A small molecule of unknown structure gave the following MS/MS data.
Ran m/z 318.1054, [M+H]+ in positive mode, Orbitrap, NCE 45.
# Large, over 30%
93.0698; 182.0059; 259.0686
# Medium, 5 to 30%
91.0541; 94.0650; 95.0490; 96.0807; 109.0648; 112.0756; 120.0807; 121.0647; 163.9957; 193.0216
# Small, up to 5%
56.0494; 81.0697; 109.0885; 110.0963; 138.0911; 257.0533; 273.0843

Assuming [M+H]+, subtracting the adduct gives 318.1054 - 1.0073 = 317.0981 Da for the neutral.
Within 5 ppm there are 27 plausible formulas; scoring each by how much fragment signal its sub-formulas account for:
C11H11N9O3 -1.1 ppm, 98%
C7H15F3N7O2P +1.4 ppm, 67%
C13H14F3N3O3 -1.9 ppm, 98%
Fragment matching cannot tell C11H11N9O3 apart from C13H14F3N3O3; the correct formula is C13H14F3N3O3 (-1.9 ppm, RDBE 7).
Product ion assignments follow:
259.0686 C11H10F3N2O2+, loss of C2H5NO
96.0807 C6H10N+, loss of C7H5F3N2O3
94.0650 C6H8N+, loss of C7H7F3N2O3
93.0698 C7H9+, loss of C6H6F3N3O3
91.0541 C7H7+, loss of C6H8F3N3O3
The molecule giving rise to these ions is O=C1CCC2CN(C(=O)c3coc(C(F)(F)F)n3)CCC2N1 (C13H14F3N3O3).
